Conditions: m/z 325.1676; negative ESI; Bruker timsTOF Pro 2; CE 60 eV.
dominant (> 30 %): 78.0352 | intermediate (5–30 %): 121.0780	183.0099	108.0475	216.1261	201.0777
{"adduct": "[M-H]-", "formula": "C18H22N4O2", "smiles": "O=C(c1[nH]nc2c1CCCC2)N1CCC(OCc2ccncc2)C1"}
